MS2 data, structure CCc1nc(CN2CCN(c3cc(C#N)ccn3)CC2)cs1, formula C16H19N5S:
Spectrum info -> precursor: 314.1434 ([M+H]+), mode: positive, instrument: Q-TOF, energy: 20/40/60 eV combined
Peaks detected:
- TALL (over 30%): 70.9953 126.0377 [C6H8NS+] 314.1438 [C16H20N5S+]
- MEDIUM (5 to 30%): 128.0362 [C8H4N2+] 146.0718 [C8H8N3+]
- SHORT (up to 5%): 103.0294 [C6H3N2+] 169.0795 [C8H13N2S+] 172.0875 [C10H10N3+] 187.0981 [C10H11N4+] 271.1017 [C14H15N4S+]
Collision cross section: 182.1
